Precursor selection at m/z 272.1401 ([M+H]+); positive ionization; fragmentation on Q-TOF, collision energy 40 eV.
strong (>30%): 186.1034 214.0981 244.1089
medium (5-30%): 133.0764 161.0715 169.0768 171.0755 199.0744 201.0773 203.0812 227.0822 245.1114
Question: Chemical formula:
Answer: C15H17N3O2
Question: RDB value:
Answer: 9
Question: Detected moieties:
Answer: benzene ring; pyrazole
Question: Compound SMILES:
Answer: Cn1[nH]c(C2CCC2)c(-c2ccc3c(c2)OCO3)c1=N
